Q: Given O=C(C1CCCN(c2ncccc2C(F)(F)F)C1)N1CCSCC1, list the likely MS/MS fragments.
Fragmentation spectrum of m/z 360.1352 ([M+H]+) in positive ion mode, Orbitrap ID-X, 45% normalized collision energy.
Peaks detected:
strong (>30%): 229.095 237.083 257.090
medium (5-30%): 94.065 104.053 164.032 175.048 201.063 239.079
weak (<5%): 67.054 144.025 189.063
